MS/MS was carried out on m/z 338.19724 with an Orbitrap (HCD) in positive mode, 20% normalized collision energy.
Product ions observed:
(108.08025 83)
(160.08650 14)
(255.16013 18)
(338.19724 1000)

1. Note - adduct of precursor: [M+H]+
2. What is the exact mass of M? 337.1903
3. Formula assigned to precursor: C19H24N5O+
4. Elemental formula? C19H23N5O
5. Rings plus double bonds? 11
6. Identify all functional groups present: benzene ring; pyrimidine
7. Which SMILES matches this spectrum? Cc1nc(Nc2nc(=O)cc(CCC(C)C)[nH]2)nc2c(C)cccc12
